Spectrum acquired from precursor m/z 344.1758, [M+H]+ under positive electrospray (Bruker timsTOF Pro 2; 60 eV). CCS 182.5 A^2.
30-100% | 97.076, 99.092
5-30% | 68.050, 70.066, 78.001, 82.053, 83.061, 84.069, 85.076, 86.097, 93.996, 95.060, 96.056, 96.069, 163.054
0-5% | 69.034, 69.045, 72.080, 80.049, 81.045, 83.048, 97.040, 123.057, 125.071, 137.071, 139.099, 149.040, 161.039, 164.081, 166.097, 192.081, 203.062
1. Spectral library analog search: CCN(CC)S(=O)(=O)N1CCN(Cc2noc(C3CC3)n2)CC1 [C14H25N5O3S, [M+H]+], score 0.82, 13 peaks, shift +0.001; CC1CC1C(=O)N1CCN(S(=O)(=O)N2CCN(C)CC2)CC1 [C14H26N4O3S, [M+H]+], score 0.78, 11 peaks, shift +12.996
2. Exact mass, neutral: 343.1678
3. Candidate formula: C14H25N5O3S
4. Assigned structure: CC(C)N(C)S(=O)(=O)N1CCN(Cc2noc(C3CC3)n2)CC1
